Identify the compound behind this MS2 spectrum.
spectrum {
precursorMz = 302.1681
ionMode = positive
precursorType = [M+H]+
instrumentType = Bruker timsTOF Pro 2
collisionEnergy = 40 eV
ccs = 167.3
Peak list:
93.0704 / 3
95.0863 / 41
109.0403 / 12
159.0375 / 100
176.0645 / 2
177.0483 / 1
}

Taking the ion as [M+H]+, the neutral mass is 302.1681 - 1.0073 = 301.1608 Da.
formula_candidates=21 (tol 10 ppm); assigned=C14H21F2N3O2; error=+2.1 ppm; rdbe=5
Explained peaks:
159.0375 C6H5F2N2O+, loss of C8H17NO
95.0863 C7H11+, loss of C7H11F2N3O2
Substructures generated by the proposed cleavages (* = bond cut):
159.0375 *C(=O)c1cc(C)n(C(F)F)n1
95.0863 *CC1(*)CCCCC1
Formula C14H21F2N3O2 - structure COCC1(NC(=O)c2cc(C)n(C(F)F)n2)CCCCC1.
